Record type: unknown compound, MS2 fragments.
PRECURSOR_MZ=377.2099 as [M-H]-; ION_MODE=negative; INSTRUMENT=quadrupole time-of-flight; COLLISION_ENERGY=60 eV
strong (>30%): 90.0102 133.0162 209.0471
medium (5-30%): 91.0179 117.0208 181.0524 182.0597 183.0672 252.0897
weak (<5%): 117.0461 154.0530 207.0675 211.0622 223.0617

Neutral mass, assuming [M-H]-: 377.2099 + 1.0073 = 378.2172 Da.
Candidate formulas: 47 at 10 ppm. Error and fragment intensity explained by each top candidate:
C21H26N6O +1.0 ppm, 100%
C20H30N2O5 +4.5 ppm, 93%
C18H32F2N2O2S +5.1 ppm, 93%
Going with C21H26N6O here - most fragments fit it, +1.0 ppm off, RDBE 12.
Fragment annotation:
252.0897 C13H10N5O-, loss of C8H15N
209.0471 C11H5N4O-, loss of C10H20N2
183.0672 C10H7N4-, loss of C11H18N2O
181.0524 C10H5N4-, loss of C11H20N2O
133.0162 C5HN4O-, loss of C16H24N2
117.0208 C5HN4-, loss of C16H24N2O
90.0102 C4N3-, loss of C17H25N3O
Identified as N#Cc1cnn(-c2ccccc2)c1NC(=O)CN1CCN(C2CCCC2)CC1 (molecular formula C21H26N6O).
